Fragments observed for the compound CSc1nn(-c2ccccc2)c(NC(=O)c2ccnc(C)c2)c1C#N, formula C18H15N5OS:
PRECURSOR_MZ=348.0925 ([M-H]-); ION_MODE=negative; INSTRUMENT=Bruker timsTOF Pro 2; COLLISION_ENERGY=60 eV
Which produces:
s over 30%	107.978
m 5 to 30%	90.009 95.978 163.979 241.018
w up to 5%	81.975 117.045 156.055 164.987 180.044 184.051 198.013 209.048 239.002
Collision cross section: 186.8
